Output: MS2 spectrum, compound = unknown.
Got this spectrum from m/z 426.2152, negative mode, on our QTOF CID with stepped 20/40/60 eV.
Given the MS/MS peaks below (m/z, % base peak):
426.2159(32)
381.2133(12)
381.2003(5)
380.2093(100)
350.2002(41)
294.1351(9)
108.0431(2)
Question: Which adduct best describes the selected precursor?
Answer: [M+HCOO]-
Question: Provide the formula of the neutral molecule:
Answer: C21H27N5O2
Question: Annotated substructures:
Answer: lactam; alcohol; aniline nitrogen; benzene ring; piperidine; pyrimidine
Question: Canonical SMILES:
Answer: O=C1CCCN1c1cccc(CNc2cc(N3CCCC(CO)C3)ncn2)c1
